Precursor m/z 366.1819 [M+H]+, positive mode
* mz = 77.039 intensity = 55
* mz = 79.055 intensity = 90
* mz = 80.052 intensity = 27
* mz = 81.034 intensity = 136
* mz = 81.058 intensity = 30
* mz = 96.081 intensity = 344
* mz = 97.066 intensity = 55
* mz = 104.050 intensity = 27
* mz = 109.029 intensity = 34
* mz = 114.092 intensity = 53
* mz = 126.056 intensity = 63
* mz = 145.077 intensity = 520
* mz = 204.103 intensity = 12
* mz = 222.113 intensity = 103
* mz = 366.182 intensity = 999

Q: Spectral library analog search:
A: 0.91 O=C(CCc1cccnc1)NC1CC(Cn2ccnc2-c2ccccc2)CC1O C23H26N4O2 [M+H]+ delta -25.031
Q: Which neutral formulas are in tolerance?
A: C21H23N3O3 (+1.9 ppm), C19H28NO4P (-2.7 ppm), C9H23F4N9S (+3.6 ppm), C12H28N7O2PS (-4.5 ppm), C19H22F3N3O (+8.6 ppm); 56 CHNOPSFCl formulas within 10 ppm
Q: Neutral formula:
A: C21H23N3O3
Q: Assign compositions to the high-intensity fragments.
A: 222.113 C12H16NO3+, 145.077 C9H9N2+, 126.056 C6H8NO2+, 97.066 C6H9O+, 96.081 C6H10N+, 81.034 C5H5O+, 79.055 C6H7+, 77.039 C6H5+
Q: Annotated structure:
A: O=C(Cc1ccoc1)NC1CC(Cn2ccnc2-c2ccccc2)CC1O
Q: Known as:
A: rac-2-(furan-3-yl)-N-[(1R,2R)-2-hydroxy-4-[(2-phenyl-1H-imidazol-1-yl)methyl]cyclopentyl]acetamide
Q: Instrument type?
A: Bruker timsTOF Pro 2
Q: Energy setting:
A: 20/40/60 eV combined
Q: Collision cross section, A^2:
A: 191.4
